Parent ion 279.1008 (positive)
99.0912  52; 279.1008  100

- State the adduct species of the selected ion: [M+H]+
- Candidate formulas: C13H15ClN4O (+0.3 ppm), C6H14F4N6S (-0.6 ppm), C5H17Cl2FN8 (-0.7 ppm); 17 CHNOPSFCl formulas within 5 ppm
- So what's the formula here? C13H15ClN4O
- Which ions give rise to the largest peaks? 99.0912 C5H11N2+
- Functional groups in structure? secondary amine; tertiary amine; benzene ring; piperazine; pyrimidine; aryl chloride
- Tentative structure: O=c1nc(CN2CCNCC2)[nH]c2ccc(Cl)cc12
- Instrument: Orbitrap ID-X
- Collision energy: NCE 15%
